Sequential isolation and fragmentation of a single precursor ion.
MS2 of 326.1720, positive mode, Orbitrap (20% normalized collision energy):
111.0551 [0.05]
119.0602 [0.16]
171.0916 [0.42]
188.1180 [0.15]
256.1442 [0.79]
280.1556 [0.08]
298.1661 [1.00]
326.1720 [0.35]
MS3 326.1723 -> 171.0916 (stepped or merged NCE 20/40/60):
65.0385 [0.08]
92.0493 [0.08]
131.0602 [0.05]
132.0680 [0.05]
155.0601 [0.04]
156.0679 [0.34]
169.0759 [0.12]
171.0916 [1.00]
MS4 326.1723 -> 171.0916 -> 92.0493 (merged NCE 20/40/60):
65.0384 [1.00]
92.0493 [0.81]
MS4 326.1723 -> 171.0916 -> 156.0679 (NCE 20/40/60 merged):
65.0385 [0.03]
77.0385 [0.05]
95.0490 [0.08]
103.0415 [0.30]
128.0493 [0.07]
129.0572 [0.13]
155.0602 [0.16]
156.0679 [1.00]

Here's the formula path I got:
C16H20N7O+ -(C5H9N5O)-> C11H11N2+ -(C5H5N)-> C6H6N+
C16H20N7O+ -(C5H9N5O)-> C11H11N2+ -(CH3)-> C10H8N2+
Q: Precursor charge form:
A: [M+H]+
Q: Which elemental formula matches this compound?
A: C16H19N7O
Q: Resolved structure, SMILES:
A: O=C(CCCn1cnnn1)N1CCCC1c1nc2ccccc2[nH]1
